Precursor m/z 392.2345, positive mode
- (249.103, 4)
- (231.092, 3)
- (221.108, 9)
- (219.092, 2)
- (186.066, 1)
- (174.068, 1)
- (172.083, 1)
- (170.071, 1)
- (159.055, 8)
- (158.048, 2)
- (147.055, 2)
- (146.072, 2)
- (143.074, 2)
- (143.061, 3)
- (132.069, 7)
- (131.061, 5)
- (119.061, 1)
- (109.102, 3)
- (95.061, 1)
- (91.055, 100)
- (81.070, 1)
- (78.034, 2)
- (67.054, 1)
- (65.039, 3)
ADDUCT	[M+H]+
NEUTRAL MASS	391.2260
FORMULA	C24H29N3O2
PRECURSOR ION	C24H30N3O2+
DIAGNOSTIC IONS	91.055 = benzyl/tropylium
GROUPS	tertiary amine; benzene ring; pyridine; pyrimidine
SMILES	CC1(C)CC(N(Cc2ccccc2)Cc2cc(=O)n3ccccc3n2)C(C)(C)O1
NAME	2-{[benzyl(2,2,5,5-tetramethyloxolan-3-yl)amino]methyl}-4H-pyrido[1,2-a]pyrimidin-4-one
INSTRUMENT	Bruker timsTOF Pro 2
COLLISION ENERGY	60 eV
CCS	194.7
